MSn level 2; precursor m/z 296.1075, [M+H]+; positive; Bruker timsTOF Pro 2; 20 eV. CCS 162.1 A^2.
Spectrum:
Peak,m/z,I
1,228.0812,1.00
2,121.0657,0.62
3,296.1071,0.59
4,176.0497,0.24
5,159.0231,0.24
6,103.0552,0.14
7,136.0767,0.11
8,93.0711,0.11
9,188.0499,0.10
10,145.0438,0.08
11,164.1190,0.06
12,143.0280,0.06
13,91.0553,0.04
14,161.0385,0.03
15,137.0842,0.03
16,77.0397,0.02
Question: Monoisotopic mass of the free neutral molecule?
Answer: 295.0991
Question: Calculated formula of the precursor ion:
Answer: C13H18N3O3S+
Question: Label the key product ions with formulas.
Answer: 228.0812 C9H14N3O2S+; 121.0657 C8H9O+; 103.0552 C8H7+
Question: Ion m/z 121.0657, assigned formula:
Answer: C8H9O+
Question: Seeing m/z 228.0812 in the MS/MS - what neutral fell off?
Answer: C4H4O
Question: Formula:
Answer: C13H17N3O3S
Question: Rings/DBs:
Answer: 7
Question: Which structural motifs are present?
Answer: sulfonamide, pyrrolidine, furan, imidazole
Question: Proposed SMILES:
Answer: c1coc(C2CCCN2S(=O)(=O)c2cn(C)c(C)n2)c1
Question: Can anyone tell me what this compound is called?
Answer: 4-{[2-(furan-2-yl)pyrrolidin-1-yl]sulfonyl}-1,2-dimethyl-1H-imidazole
